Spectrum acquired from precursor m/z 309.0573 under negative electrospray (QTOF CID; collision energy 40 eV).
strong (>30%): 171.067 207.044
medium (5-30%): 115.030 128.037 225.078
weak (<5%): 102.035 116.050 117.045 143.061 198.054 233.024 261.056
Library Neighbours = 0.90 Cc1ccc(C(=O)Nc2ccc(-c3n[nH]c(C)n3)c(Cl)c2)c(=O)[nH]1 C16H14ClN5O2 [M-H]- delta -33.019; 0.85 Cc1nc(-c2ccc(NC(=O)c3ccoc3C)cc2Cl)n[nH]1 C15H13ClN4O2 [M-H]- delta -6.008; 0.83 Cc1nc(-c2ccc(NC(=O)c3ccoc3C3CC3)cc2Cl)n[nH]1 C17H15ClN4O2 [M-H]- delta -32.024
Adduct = [M-H]-
Neutral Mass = 310.0655
Candidate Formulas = C12H15N4O2PS (-2.4 ppm), C13H15ClN4OS (-3.0 ppm), C10H15F5O3S (-5.3 ppm), C10H13ClF6N2 (-8.3 ppm); 77 CHNOPSFCl formulas within 10 ppm
Formula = C13H15ClN4OS
Smiles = CSC(C)C(=O)Nc1ccc(-c2n[nH]c(C)n2)c(Cl)c1
